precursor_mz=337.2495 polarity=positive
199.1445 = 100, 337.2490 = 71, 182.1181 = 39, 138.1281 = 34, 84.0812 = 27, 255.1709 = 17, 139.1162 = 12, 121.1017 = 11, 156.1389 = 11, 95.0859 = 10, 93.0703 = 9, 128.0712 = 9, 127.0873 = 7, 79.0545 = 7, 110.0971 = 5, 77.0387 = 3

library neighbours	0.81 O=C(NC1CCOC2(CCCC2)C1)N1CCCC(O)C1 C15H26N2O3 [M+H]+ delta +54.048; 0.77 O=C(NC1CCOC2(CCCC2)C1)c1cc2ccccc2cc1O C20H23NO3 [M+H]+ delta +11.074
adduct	[M+H]+
candidate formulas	C19H32N2O3 (+2.8 ppm), C17H29FN6 (-4.6 ppm), C14H30F2N6O (-8.0 ppm); 15 CHNOPSFCl formulas within 10 ppm
formula	C19H32N2O3
smiles	C1(NC(=O)N2CCC(OC3CCC3)CC2)CCOC2(CCCC2)C1
instrument	Bruker timsTOF Pro 2
collision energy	stepped 20/40/60 eV
ccs	188.9
